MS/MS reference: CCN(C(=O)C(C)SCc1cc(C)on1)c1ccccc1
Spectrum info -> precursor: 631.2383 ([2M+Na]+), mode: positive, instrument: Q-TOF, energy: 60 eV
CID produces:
low | 128.0601; 149.9989 [C5H5NNaOS+]; 257.0721 [C12H14N2NaOS+]
mid | 156.0486 [C7H10NOS+]; 198.0892 [C11H13NNaO+]; 134.0967 [C9H12N+]
high | 327.1141 [C16H20N2NaO2S+]
